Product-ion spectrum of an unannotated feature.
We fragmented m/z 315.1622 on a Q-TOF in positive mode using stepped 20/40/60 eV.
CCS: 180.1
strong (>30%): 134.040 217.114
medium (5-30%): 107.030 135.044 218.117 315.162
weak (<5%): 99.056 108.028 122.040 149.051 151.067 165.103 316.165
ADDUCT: [M+H]+
FORMULA: C17H19FN4O
SMILES: Cn1cc(OC2CCCC2NCc2ccc(C#N)cc2F)cn1
